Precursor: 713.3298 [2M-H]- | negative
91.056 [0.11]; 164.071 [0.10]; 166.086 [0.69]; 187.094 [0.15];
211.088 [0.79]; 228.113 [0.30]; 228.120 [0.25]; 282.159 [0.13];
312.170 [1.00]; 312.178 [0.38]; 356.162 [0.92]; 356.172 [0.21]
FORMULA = C19H23N3O4
FRAGMENTS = 356.162 C19H22N3O4-, 312.170 C18H22N3O2-, 228.113 C13H14N3O-, 211.088 C13H11N2O-, 166.086 C9H12NO2-
NAME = 2-{N-benzyl-1-[5-methyl-1-(oxan-4-yl)-1H-pyrazol-4-yl]formamido}acetic acid
SMILES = c1cccc(CN(CC(=O)O)C(=O)c2cnn(C3CCOCC3)c2C)c1
INSTRUMENT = Bruker timsTOF Pro 2
COLLISION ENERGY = 60 eV
CCS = 267.3
